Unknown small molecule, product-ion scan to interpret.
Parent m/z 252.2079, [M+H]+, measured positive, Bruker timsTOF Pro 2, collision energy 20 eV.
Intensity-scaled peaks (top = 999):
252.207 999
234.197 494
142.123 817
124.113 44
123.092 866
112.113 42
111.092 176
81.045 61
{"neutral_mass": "251.1998", "formula": "C14H25N3O", "groups": "alcohol; tertiary amine; pyrrolidine; imidazole", "smiles": "CC(C)n1ccnc1CN1CCCC1C(C)(C)O"}
